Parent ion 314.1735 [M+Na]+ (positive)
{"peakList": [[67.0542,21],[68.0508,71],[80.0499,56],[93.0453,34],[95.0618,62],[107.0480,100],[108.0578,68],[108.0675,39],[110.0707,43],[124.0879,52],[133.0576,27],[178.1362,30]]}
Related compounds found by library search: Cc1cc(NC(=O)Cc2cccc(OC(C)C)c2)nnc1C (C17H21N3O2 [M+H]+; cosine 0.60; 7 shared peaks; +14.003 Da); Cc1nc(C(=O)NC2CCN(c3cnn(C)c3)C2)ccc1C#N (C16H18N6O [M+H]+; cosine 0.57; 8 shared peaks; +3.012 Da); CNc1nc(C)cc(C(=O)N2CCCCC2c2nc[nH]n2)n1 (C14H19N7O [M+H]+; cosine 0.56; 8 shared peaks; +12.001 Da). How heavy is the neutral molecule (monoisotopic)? 291.1834. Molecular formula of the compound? C17H25NO3. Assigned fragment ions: 124.0879 C8H12O+, 108.0578 C7H8O+, 107.0480 C7H7O+, 80.0499 C5H6N+, 68.0508 C4H6N+. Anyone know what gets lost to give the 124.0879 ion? C9H13NNaO2. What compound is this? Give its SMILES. Cc1coc(C)c1C(=O)N1CCCC1C1CCCCC1O. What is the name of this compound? 2-[1-(2,4-dimethylfuran-3-carbonyl)pyrrolidin-2-yl]cyclohexan-1-ol. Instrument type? Bruker timsTOF Pro 2. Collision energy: 60 eV. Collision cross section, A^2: 178.4.
